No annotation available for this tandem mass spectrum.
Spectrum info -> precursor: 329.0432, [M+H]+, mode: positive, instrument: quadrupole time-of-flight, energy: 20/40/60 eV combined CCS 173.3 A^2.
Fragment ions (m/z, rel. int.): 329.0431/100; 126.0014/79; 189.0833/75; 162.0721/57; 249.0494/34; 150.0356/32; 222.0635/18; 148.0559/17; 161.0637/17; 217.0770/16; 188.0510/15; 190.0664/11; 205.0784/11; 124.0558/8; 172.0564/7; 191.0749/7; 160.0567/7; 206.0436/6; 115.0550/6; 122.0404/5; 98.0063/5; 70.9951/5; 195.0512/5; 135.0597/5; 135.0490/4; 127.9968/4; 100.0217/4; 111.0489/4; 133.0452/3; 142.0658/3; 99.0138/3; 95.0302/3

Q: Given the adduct [M+H]+, what is the neutral mass? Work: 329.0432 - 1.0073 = 328.0359 Da.
Formula: C13H13FN2O3S2, +2.3 ppm, RDBE 8 (one of 113 candidates at 10 ppm).
So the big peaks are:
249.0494 C12H10FN2OS+, loss of CH4O2S
222.0635 C11H11FN2S+, loss of C2H3O3S
205.0784 C11H13N2S+, loss of C2HFO3S
150.0356 C8H5FNO+, loss of C5H9NO2S2
124.0558 C7H7FN+, loss of C6H7NO3S2
These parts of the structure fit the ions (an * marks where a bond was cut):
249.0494 *Cc1cc(F)ccc1NC(=O)c1scnc1C
150.0356 *Cc1cc(F)ccc1NC(*)=O
124.0558 *Cc1cc(F)ccc1N*
Structure: Cc1ncsc1C(=O)Nc1ccc(F)cc1CS(C)(=O)=O (C13H13FN2O3S2).
